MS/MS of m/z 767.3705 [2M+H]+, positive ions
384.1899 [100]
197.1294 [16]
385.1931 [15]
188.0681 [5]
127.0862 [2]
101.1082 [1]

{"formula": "C19H24F3N3O2", "fragments": "384.1899 C19H25F3N3O2+, 188.0681 C9H9F3N+", "smiles": "CC1CN(C(=O)C2CCC(=O)N(C)C2c2ccc(C(F)(F)F)cc2)CCN1", "instrument": "Bruker timsTOF Pro 2", "collision_energy": "40 eV", "ccs": "278.6"}
